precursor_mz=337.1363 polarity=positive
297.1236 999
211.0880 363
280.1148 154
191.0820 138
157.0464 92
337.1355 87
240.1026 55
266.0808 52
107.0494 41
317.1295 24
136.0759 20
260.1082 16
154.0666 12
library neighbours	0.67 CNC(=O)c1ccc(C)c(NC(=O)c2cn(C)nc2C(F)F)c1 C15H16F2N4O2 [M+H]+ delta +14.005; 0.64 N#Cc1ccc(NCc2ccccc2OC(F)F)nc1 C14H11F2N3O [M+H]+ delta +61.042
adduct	[M+H]+
formula	C17H18F2N2O3
smiles	CNC(=O)c1ccc(OC)c(NCc2ccccc2OC(F)F)c1
name	3-({[2-(difluoromethoxy)phenyl]methyl}amino)-4-methoxy-N-methylbenzamide
instrument	Bruker timsTOF Pro 2
collision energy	20 eV
ccs	171.7
